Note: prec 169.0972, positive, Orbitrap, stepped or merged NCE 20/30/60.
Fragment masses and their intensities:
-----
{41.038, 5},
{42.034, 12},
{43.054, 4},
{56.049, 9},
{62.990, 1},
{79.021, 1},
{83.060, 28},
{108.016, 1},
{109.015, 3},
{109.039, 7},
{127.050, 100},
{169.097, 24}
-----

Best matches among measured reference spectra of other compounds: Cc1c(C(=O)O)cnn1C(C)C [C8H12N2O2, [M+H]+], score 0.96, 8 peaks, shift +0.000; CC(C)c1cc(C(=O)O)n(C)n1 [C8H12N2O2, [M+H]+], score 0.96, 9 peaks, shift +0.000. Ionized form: [M+H]+. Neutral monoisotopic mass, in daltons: 168.0899. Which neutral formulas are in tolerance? C8H12N2O2 (+0.3 ppm). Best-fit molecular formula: C8H12N2O2. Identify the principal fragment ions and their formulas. 127.050 C5H7N2O2+; 109.039 C5H5N2O+; 83.060 C4H7N2+; 43.054 C3H7+; 41.038 C3H5+. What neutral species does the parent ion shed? C3H6 (propene) to 127.050. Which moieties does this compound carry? carboxylic acid, pyrazole. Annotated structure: n1c(C)c(C(=O)O)cn1C(C)C.
